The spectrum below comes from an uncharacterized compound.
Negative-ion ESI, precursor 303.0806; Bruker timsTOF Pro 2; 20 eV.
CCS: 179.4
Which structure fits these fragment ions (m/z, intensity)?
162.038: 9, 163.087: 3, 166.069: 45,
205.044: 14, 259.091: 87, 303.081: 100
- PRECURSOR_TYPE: [M-H]-
- Monoisotopic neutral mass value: 304.0882
- What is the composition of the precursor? C15H15N2O3S-
- Assign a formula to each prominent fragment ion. 259.091 C14H15N2OS-, 205.044 C10H9N2OS-, 162.038 C9H8NS-
- Formula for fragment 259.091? C14H15N2OS-
- Loss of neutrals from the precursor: CO2 (carbon dioxide) to 259.091
- Determine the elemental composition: C15H16N2O3S
- Index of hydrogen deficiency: 9
- Which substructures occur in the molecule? carboxylic acid, amide, pyrrolidine, thiophene
- Inferred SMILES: O=C(O)C1CCN(C(=O)c2cccn2Cc2cccs2)C1
- Which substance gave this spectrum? 1-{1-[(thiophen-2-yl)methyl]-1H-pyrrole-2-carbonyl}pyrrolidine-3-carboxylic acid
